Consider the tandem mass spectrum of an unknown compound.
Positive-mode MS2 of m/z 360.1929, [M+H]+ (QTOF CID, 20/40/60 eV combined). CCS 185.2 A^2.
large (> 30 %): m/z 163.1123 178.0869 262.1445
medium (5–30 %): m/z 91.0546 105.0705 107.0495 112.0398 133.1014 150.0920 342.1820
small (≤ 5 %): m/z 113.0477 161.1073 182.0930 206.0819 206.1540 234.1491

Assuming [M+H]+, subtracting the adduct gives 360.1929 - 1.0073 = 359.1856 Da for the neutral.
Considering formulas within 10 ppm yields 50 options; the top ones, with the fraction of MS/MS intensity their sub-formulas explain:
C12H25N9O2S +1.2 ppm, 100%
C19H25N3O4 +3.1 ppm, 100%
C14H26ClN7O2 +5.5 ppm, 100%
C13H26N7O3P +6.0 ppm, 100%
C12H22FN9O3 +7.4 ppm, 100%
Tied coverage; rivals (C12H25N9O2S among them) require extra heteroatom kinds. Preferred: C19H25N3O4, +3.1 ppm, RDBE 9.
Observed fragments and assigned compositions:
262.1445 C15H20NO3+, loss of C4H6N2O
178.0869 C10H12NO2+, loss of C9H14N2O2
163.1123 C11H15O+, loss of C8H11N3O3
133.1014 C10H13+, loss of C9H13N3O4
107.0495 C7H7O+, loss of C12H19N3O3
Thus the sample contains 2-(4-tert-butylphenoxy)-N-methyl-N-{[(5-methyl-1,2-oxazol-3-yl)carbamoyl]methyl}acetamide (C19H25N3O4), drawn as Cc1cc(NC(=O)CN(C)C(=O)COc2ccc(C(C)(C)C)cc2)no1.
